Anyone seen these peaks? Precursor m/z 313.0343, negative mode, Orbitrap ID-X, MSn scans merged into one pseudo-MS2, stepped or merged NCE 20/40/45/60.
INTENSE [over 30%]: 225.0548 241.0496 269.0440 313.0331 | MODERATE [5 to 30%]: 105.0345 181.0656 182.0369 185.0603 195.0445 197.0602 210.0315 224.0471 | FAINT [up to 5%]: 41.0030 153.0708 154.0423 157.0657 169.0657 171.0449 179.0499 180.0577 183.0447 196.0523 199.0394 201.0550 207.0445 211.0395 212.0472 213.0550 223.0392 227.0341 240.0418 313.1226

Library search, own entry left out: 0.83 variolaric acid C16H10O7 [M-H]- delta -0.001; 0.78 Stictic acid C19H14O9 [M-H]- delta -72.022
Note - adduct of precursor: [M-H]-
Exact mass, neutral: 314.0427
Elemental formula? C16H10O7
Hydrogen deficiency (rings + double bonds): 12
Chemical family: Anthracenecarboxylic acids and derivatives
NP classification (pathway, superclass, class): Polyketides > Polycyclic aromatic polyketides
Can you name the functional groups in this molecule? carboxylic acid, ketone, phenol, benzene ring
Output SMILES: Cc1cc2c(c(O)c1C(=O)O)C(=O)c1c(O)cc(O)cc1C2=O
Q: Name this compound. Endocrocin
In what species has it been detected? Cortinarius sanguineus, Cortinarius cinnabarinus, Aspergillus fumigatus and others
